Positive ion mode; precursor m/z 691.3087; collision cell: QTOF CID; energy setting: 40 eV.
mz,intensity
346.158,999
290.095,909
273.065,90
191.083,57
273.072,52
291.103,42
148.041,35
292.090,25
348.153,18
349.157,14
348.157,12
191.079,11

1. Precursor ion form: [2M+H]+
2. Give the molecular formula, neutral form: C18H23N3O2S
3. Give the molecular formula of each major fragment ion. 346.158 C18H24N3O2S+
4. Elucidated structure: Cc1ncc(CN(C)C(=O)c2ccc(C(=O)NC(C)(C)C)cc2)s1
5. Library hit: N4-tert-butyl-N1-methyl-N1-[(2-methyl-1,3-thiazol-5-yl)methyl]benzene-1,4-dicarboxamide
